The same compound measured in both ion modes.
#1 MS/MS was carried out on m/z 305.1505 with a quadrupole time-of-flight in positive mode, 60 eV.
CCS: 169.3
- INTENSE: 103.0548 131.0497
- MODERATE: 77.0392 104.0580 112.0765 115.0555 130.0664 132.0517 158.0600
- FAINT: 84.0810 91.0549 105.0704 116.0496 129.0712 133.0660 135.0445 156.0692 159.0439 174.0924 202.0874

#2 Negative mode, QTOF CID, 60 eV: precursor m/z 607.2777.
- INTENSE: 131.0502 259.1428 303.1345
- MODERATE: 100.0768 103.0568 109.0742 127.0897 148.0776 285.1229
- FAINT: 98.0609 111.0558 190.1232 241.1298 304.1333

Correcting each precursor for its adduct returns 304.1432 from 305.1505 as [M+H]+; 304.1425 from 607.2777 as [2M-H]-.
{"formula": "C16H20N2O4", "fragments": "from the [M+H]+ precursor, 131.0497 C9H7O+; 130.0664 C9H8N+; 112.0765 C6H10NO+; 103.0548 C8H7+; 77.0392 C6H5+", "smiles": "CC1(C)C(=O)NCCN1C(=O)CCc1ccccc1C(=O)O"}
